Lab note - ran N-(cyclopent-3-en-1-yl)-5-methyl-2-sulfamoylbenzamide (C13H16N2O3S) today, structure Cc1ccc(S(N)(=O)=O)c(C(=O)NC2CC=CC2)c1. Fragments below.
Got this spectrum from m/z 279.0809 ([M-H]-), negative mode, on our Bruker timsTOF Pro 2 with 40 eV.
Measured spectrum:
79.981:999[H2NO2S-] 170.028:179[C7H8NO2S-] 279.081:118[C13H15N2O3S-] 213.035:95[C8H9N2O3S-] 78.974:82[HNO2S-] 149.072:64 215.119:54 107.051:36
